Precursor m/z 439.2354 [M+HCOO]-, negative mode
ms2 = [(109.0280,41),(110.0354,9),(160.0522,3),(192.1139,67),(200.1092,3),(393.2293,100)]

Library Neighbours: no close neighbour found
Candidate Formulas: C23H30N4O2 (+0.8 ppm), C17H35ClN4O4 (+6.4 ppm), C21H40Cl2O2 (-8.5 ppm), C28H30N2 (-9.4 ppm); 45 CHNOPSFCl formulas within 10 ppm
Formula: C23H30N4O2
Precursor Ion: C24H31N4O4-
Smiles: O=C(NCc1ccccc1)C1CCN(c2cncc(OCC3CCCC3)n2)CC1
Instrument: Bruker timsTOF Pro 2
Collision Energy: stepped 20/40/60 eV
Ccs: 219.8
